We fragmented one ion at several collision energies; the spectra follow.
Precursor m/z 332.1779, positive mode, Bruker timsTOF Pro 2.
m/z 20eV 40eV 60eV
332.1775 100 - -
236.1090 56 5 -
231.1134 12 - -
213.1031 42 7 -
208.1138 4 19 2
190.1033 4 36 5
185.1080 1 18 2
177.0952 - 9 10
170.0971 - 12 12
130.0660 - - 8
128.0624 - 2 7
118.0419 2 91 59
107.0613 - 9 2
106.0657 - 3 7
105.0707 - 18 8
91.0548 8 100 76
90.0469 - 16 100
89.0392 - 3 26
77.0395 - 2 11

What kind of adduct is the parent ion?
[M+H]+
Determine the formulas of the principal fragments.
236.1090 C13H15FNO2+; 208.1138 C12H15FNO+; 190.1033 C12H13FN+; 105.0707 C5H10FO+; 91.0548 C7H7+; 89.0392 C4H6FO+
Empirical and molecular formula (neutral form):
C18H22FN3O2
What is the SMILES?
Cc1cc(C)n(Cc2ccc(C(=O)N3CC(F)CC3CO)cc2)n1
